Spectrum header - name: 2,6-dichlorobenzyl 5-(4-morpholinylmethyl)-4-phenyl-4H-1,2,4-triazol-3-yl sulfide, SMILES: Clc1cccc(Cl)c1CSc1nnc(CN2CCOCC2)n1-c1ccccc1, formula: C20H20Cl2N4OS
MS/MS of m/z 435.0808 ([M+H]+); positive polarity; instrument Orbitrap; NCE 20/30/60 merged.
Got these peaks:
56.0493 5
70.0648 8
100.0754 100
158.9761 53
280.0641 5
313.0434 32
348.0119 31
435.0804 65
